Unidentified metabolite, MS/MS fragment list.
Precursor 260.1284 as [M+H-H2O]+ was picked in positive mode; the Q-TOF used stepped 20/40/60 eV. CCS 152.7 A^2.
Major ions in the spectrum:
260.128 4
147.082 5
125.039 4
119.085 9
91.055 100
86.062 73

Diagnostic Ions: 91.055 = benzyl/tropylium
Formula: C15H19NO4
Rdbe: 7
Groups: carboxylic acid, amide, benzene ring, morpholine
Smiles: C1COCC(C(=O)O)N1C(=O)C(C)Cc1ccccc1
